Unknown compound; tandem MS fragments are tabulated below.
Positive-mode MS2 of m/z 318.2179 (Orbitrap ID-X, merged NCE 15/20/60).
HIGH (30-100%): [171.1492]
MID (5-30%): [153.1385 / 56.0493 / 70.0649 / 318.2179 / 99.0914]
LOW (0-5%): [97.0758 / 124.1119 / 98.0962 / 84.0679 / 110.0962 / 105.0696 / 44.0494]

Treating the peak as [M+H]+ leaves a neutral of 318.2179 - 1.0073 = 317.2106 Da.
Within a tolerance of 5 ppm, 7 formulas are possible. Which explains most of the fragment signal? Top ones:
C18H27N3O2 +0.9 ppm, 100%
C11H27N9S -1.2 ppm, 43%
C15H28FN3O3 -2.7 ppm, 99%
Taking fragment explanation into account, C18H27N3O2 ranks highest (+0.9 ppm; RDBE 7).
My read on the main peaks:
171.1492 C9H19N2O+, loss of C9H9NO
153.1385 C9H17N2+, loss of C9H11NO2
124.1119 C8H14N+, loss of C10H14N2O2
99.0914 C5H11N2+, loss of C13H17NO2
97.0758 C5H9N2+, loss of C13H19NO2
70.0649 C4H8N+, loss of C14H20N2O2
56.0493 C3H6N+, loss of C15H22N2O2
Assign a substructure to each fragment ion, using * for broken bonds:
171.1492 *N1CCN(CC(O)C2CC2)CC1
153.1385 *C(CN1CCN(*)CC1)C1CC1
99.0914 *CN1CCN(*)CC1
97.0758 *CN1CCN(*)CC1
Formula C18H27N3O2 - structure O=C(NCCc1ccccc1)N1CCN(CC(O)C2CC2)CC1.
Closely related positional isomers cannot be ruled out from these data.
